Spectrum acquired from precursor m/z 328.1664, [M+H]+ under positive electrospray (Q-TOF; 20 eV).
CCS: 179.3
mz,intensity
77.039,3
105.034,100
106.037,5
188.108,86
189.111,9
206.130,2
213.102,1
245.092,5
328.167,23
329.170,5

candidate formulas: C18H21N3O3 (+2.5 ppm), C12H23F2N3O5 (-4.4 ppm), C18H24ClF2N (+7.9 ppm); 36 CHNOPSFCl formulas within 10 ppm
formula: C18H21N3O3
fragments: 188.108 C12H14NO+, 105.034 C7H5O+, 77.039 C6H5+
smiles: O=C(c1ccccc1)N1CCCCC1c1nnc(C2CCCO2)o1
name: 1-benzoyl-2-{5-[(2R)-oxolan-2-yl]-1,3,4-oxadiazol-2-yl}piperidine
